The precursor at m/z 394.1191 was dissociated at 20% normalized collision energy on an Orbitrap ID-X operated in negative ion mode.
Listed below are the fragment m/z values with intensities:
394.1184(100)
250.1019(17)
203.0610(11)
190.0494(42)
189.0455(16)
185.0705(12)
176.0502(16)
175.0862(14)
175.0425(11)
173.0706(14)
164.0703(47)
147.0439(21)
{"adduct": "[M-H]-", "formula": "C21H18FN3O4", "smiles": "O=C(Cn1nc(-c2ccccc2F)ccc1=O)NC(Cc1ccccc1)C(=O)O"}
